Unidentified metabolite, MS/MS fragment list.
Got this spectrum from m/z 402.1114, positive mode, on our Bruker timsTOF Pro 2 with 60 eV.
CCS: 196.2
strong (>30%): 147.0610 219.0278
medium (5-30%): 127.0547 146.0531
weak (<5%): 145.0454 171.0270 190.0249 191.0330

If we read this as [M+H]+, the neutral should be 402.1114 - 1.0073 = 401.1041 Da.
Only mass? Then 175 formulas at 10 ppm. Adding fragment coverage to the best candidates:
C22H15F4NO2 +0.6 ppm, 100%
C15H15F4N7S -1.1 ppm, 100%
C20H12FN7O2 +1.2 ppm, 100%
C12H13F6N7O2 +1.6 ppm, 100%
C20H20FN3OS2 +2.3 ppm, 100%
The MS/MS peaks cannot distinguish C20H20FN3OS2 from C22H15F4NO2. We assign C20H20FN3OS2 (+2.3 ppm error, RDBE 12).
Sub-formulas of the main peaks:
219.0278 C12H8FOS+, loss of C8H13N3S
191.0330 C11H8FS+, loss of C9H13N3OS
Substructure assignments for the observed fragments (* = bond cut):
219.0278 *C(=O)c1cc(C)c(-c2ccc(F)cc2)s1
191.0330 *c1cc(C)c(-c2ccc(F)cc2)s1
The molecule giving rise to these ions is Cc1csc(N2CCN(C(=O)c3cc(C)c(-c4ccc(F)cc4)s3)CC2)n1 (C20H20FN3OS2).
